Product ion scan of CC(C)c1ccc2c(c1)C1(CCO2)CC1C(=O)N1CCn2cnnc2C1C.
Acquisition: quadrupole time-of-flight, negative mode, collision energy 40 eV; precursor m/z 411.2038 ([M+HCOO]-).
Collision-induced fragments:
94.0412 162
94.0473 114
122.0731 71
135.0785 94
137.0798 73
201.1290 999
227.1126 78
Collision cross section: 212.5
